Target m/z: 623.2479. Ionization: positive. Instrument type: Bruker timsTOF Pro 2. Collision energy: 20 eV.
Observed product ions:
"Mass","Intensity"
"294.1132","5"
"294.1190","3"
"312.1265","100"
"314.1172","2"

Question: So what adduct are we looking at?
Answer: [2M+H]+
Question: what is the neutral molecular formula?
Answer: C15H21NO4S
Question: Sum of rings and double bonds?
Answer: 6
